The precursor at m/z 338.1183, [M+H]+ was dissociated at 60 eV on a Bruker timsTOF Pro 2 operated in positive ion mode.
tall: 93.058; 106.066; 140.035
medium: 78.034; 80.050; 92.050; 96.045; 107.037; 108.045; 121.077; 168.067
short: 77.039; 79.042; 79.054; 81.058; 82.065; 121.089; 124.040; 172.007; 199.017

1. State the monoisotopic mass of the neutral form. 337.1096
2. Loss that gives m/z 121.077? C8H11NO4S
3. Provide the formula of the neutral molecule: C15H19N3O4S
4. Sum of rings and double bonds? 8
5. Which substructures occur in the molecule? ester, sulfonamide, pyridine
6. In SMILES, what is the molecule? c1ccc(CCNS(=O)(=O)c2cc(C(=O)OCC)n(C)c2)cn1
